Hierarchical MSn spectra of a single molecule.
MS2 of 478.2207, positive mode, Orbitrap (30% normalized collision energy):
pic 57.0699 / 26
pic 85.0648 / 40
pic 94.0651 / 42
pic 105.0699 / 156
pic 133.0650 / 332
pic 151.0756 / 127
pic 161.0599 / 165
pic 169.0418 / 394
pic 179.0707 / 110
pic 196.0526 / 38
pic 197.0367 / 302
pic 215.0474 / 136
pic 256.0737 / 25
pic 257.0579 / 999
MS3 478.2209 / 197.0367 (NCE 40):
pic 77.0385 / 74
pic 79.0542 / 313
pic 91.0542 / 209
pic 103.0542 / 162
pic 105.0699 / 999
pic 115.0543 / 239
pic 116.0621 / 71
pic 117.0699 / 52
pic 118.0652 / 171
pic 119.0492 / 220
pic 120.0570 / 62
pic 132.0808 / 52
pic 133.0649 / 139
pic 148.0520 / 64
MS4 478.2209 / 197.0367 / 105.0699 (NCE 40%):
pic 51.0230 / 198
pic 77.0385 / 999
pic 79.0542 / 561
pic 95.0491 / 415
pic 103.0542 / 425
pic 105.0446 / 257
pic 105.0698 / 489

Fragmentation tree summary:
C22H37ClNO8+, minus C12H27NO6 gives C10H10ClO2+, minus C2HClO2 gives C8H9+
1. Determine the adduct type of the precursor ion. [M+NH4]+
2. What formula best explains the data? C22H33ClO8
3. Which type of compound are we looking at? Lipids and lipid-like molecules > Prenol lipids > Monoterpenoids
4. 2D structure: CC(=O)OC1CC2C(COC(=O)CC(C)C)=COC(OC(=O)CC(C)C)C2C1(O)CCl
5. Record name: Chlorovaltrate K
